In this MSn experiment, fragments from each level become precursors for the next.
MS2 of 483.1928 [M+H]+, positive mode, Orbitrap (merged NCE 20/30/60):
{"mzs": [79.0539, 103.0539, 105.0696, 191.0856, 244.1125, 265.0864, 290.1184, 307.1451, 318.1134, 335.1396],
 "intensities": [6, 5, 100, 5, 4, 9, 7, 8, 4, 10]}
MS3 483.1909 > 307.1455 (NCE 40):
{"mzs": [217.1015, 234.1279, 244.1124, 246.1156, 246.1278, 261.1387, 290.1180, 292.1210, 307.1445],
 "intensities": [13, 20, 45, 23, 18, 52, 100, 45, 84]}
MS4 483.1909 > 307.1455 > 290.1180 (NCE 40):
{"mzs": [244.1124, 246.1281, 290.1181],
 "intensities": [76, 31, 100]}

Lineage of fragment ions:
C29H27N2O5+ -(C10H8O3)-> C19H19N2O2+ -(H3N)-> C19H16NO2+
What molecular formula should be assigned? C29H26N2O5
Give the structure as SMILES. c1cc(-c2ccc(-c3onc(C)c3NC(=O)OC(C)c3ccccc3)cc2)ccc1C1(C(=O)O)CC1
